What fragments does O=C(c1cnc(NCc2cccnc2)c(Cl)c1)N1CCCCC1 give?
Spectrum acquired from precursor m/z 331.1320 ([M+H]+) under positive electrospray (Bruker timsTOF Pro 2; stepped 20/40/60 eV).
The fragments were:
65.0386 ... 32 = C5H5+; 92.0497 ... 557 = C6H6N+; 107.0607 ... 40 = C6H7N2+; 182.0718 ... 31 = C11H8N3+; 246.0436 ... 999 = C12H9ClN3O+; 331.1329 ... 349 = C17H20ClN4O+
CCS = 190.1
